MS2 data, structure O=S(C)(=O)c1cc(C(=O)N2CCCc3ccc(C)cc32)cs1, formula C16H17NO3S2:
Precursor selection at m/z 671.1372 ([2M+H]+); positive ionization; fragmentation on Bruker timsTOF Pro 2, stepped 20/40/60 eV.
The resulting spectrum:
m/z	146.061	174.092	188.968	336.073
Intensity	0.04	0.02	0.19	1.00
annotation	C9H8NO+	C11H12NO+	C6H5O3S2+	C16H18NO3S2+
CCS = 240.6
